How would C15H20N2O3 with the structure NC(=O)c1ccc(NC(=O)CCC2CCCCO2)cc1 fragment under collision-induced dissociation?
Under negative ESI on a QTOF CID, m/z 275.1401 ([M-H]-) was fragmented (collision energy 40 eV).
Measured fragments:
92.0510 [49] = C6H6N-,
117.0457 [10] = C7H5N2-,
135.0567 [100] = C7H7N2O-,
161.0368 [8] = C8H5N2O2-,
175.0493 [5] = C9H7N2O2-,
175.0552 [3]
Ion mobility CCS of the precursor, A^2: 172.9
